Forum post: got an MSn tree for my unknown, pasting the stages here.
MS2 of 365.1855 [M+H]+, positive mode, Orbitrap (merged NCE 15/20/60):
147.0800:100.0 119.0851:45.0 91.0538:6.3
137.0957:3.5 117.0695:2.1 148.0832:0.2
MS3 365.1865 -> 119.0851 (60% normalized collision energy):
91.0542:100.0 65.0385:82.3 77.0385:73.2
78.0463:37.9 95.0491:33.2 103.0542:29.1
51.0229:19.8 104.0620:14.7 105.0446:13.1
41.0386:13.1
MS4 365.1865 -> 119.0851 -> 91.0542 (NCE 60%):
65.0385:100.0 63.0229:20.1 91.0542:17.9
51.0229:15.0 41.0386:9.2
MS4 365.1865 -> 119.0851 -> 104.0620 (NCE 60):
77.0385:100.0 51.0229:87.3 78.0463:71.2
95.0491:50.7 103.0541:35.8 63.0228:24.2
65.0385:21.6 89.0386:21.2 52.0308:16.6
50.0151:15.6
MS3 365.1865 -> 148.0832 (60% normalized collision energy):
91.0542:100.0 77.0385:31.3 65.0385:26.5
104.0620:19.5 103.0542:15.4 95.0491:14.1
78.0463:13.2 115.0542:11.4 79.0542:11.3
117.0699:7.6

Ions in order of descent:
C22H25N2O3+ -(C13H14N2O3)-> C9H11+ -(C2H4)-> C7H7+
C22H25N2O3+ -(C13H14N2O3)-> C9H11+ -(CH3)-> C8H8+
Anyone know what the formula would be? C22H24N2O3. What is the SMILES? N(C(=O)c1c(C)cc(C)cc1C)C(Cc1c[nH]c2ccccc12)C(=O)OC.
